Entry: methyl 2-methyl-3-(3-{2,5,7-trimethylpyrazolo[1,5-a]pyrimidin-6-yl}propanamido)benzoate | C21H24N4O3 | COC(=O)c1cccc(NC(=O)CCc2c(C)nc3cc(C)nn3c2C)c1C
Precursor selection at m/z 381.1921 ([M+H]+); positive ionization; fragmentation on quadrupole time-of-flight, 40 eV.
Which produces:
<mz>147.0921 174.1032 176.0815 188.1185 192.1130 216.1137 349.1659 381.1922</mz>
<intensity>0.021 1.000 0.063 0.020 0.024 0.184 0.167 0.127</intensity>
<annotation>"" "C10H12N3+" "" "C11H14N3+" "" "C12H14N3O+" "C20H21N4O2+" "C21H25N4O3+"</annotation>
Ion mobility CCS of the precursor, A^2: 183.3
